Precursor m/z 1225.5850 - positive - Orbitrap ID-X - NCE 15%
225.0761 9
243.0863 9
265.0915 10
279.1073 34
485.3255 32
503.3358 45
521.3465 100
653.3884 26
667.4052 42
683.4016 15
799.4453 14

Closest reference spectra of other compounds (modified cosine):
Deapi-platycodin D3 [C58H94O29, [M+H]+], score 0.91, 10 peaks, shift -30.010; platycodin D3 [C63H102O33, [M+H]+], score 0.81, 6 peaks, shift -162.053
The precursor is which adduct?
[M+H]+
What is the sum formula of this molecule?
C57H92O28
Which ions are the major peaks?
667.4052 C36H59O11+, 653.3884 C35H57O11+, 279.1073 C11H19O8+
Compound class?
Terpene glycosides
Where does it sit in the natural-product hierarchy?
Terpenoids; Triterpenoids
Resolved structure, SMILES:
CC1OC(OC2C(OC(=O)C34CCC(C)(C)CC3C3=CCC5C6(C)CC(O)C(OC7OC(CO)C(O)C(O)C7O)C(CO)(CO)C6CCC5(C)C3(C)CC4O)OCC(O)C2O)C(O)C(O)C1OC1OCC(O)C(OC2OCC(O)(CO)C2O)C1O
Compound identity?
Platycodin D
Name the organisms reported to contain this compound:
Platycodon grandiflorus
